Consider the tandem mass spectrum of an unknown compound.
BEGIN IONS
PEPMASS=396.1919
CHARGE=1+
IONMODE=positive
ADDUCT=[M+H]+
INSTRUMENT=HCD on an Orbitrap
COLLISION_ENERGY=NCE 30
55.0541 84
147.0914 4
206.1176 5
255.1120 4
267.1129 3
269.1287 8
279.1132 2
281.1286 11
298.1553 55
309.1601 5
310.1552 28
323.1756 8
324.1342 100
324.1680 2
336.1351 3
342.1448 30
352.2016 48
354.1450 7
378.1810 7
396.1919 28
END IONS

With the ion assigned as [M+H]+, the free molecule has mass 396.1919 - 1.0073 = 395.1846.
44 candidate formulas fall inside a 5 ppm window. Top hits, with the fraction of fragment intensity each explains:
C13H27FN7O4P 0.0 ppm, 99%
C22H25N3O4 +0.3 ppm, 98%
C12H23F2N9O4 +1.3 ppm, 99%
C14H29N5O6S +1.9 ppm, 97%
Candidate C22H25N3O4 preferred (+0.3 ppm, RDBE 12); candidates such as C12H23F2N9O4 achieve the same coverage only with more heteroatom kinds.
Fragment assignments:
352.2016 C21H26N3O2+, loss of carbon dioxide (CO2)
342.1448 C18H20N3O4+, loss of C4H6
324.1342 C18H18N3O3+, loss of C4H8O
298.1553 C17H20N3O2+, loss of C5H6O2
55.0541 C4H7+, loss of C18H19N3O4
Candidate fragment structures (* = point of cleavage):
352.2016 *Cc1c(C2CCCNC2)cc(-c2c(O)cccc2OCC2CC2)nc1N*
342.1448 *Oc1cccc(O)c1-c1cc(C2CCCNC2)c2c(n1)NC(=O)OC2
324.1342 *c1cccc(O)c1-c1cc(C2CCCNC2)c2c(n1)NC(=O)OC2
55.0541 *CC1CC1
The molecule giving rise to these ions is O=C1Nc2nc(-c3c(O)cccc3OCC3CC3)cc(C3CCCNC3)c2CO1 (C22H25N3O4).
Class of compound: Organoheterocyclic compounds > Pyridines and derivatives > Phenylpyridines
